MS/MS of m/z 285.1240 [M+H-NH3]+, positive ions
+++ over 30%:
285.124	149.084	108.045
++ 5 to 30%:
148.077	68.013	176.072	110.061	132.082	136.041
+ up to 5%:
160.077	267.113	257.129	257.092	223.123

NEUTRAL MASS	301.1426
FORMULA	C16H19N3O3
PRECURSOR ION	C16H17N2O3+
FRAGMENTS	176.072 C10H10NO2+; 149.084 C9H11NO+; 148.077 C9H10NO+; 136.041 C7H6NO2+; 132.082 C9H10N+; 110.061 C6H8NO+; 108.045 C6H6NO+; 68.013 C3H2NO+
SMILES	CC(C)(N)c1cc(C(=O)N2CCCc3cccc(O)c32)on1
INSTRUMENT	Bruker timsTOF Pro 2
COLLISION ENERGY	20 eV
CCS	163.3
